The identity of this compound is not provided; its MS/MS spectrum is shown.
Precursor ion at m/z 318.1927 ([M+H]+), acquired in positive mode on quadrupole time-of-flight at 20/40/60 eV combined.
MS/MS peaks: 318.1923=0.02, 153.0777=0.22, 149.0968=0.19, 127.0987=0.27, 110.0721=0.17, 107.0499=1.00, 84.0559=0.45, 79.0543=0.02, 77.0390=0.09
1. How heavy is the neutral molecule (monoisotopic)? 317.1852
2. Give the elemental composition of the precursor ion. C16H24N5O2+
3. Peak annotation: 153.0777 C6H9N4O+, 149.0968 C10H13O+, 127.0987 C5H11N4+, 110.0721 C5H8N3+, 107.0499 C7H7O+, 84.0559 C3H6N3+, 77.0390 C6H5+
4. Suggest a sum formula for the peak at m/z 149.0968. C10H13O+
5. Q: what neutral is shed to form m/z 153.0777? C10H15NO
6. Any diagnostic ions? 107.0499 = hydroxybenzyl; 77.0390 = phenyl
7. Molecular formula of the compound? C16H23N5O2
8. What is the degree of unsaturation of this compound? 8
9. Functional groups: urea; benzene ring
10. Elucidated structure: CC(C)Oc1ccc(CNC(=O)NC(C)c2nncn2C)cc1
